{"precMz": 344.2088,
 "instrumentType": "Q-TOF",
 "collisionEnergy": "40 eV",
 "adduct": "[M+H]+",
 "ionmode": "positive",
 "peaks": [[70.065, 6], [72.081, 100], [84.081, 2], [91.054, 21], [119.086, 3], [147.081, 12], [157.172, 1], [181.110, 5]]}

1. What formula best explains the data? C18H25N5O2
2. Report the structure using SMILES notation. CC(NC(=O)Nc1ccn(CCN(C)C)n1)C1COc2ccccc21
